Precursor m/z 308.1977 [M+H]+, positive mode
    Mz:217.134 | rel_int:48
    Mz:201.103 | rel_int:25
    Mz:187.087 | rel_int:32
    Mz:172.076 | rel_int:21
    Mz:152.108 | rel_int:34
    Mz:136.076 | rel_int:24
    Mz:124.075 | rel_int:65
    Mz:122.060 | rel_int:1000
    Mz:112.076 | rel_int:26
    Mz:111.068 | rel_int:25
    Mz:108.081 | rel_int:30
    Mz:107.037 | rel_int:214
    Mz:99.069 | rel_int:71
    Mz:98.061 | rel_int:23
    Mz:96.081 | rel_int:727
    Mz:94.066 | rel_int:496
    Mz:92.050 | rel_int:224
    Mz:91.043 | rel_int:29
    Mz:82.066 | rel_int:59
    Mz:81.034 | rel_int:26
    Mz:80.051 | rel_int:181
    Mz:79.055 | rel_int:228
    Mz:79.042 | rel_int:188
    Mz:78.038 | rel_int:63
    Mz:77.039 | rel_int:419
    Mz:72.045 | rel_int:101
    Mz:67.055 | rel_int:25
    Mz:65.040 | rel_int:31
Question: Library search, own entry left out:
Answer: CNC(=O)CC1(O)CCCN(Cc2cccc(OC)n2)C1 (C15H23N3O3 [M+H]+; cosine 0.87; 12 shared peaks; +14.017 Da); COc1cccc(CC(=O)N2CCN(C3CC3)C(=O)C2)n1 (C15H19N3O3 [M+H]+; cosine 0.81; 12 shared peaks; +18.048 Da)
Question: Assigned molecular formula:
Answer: C16H25N3O3
Question: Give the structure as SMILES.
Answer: COc1cccc(CN2CCCC(O)(CC(=O)N(C)C)C2)n1
Question: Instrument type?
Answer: Bruker timsTOF Pro 2
Question: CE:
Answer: 60 eV
Question: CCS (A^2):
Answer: 172.3
